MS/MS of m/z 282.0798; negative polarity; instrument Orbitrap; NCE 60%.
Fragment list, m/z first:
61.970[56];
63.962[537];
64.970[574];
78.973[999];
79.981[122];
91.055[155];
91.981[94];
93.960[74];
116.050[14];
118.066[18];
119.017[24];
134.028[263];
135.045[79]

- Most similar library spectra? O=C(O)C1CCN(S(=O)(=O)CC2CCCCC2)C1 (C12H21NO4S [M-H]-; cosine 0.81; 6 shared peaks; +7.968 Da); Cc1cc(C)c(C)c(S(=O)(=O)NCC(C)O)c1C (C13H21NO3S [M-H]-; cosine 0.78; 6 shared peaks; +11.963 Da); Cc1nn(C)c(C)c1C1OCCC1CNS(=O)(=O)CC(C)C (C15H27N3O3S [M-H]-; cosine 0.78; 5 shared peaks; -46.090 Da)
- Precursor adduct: [M-H]-
- Exact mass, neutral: 283.0878
- Proposed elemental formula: C13H17NO4S
- Annotated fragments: 78.973 HNO2S-; 64.970 HO2S-; 63.962 O2S-
- Structure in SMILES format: O=C(O)c1cccc(CCNS(=O)(=O)CC2CC2)c1
